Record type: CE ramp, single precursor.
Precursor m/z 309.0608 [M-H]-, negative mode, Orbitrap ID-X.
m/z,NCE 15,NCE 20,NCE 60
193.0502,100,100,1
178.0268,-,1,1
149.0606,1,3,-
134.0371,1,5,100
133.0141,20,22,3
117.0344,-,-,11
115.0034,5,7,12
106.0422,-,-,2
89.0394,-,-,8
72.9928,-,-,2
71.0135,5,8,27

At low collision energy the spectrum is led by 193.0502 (C10H9O4-); at high energy, 134.0371 (C8H6O2-) takes over.
Fragments	193.0502 C10H9O4-, 134.0371 C8H6O2-, 133.0141 C4H5O5-, 117.0344 C8H5O-, 115.0034 C4H3O4-, 71.0135 C3H3O2-
Formula	C14H14O8
Class	Hydroxycinnamic acids and derivatives
Smiles	COc1cc(C=CC(=O)OC(CC(=O)O)C(=O)O)ccc1O
Name	feruloyl malate
